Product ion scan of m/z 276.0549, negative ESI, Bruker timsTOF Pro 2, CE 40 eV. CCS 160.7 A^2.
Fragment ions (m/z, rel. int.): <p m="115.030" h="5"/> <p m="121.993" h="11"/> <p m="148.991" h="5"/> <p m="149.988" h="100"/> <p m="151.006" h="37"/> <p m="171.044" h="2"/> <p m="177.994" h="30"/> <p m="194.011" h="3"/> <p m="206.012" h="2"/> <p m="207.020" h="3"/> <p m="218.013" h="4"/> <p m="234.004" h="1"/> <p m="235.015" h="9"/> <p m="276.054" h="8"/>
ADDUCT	[M-H]-
FRAGMENTS	235.015 C10H6ClN3O2-, 177.994 C8H3ClN2O-, 151.006 C7H4ClN2-, 148.991 C7H2ClN2-, 115.030 C7H3N2-
FORMULA	C13H12ClN3O2
RDBE	9
GROUPS	amide; benzene ring; morpholine; pyrazole; aryl chloride
SMILES	C12COCC(C1)N2C(=O)c1n[nH]c2ccc(Cl)cc12
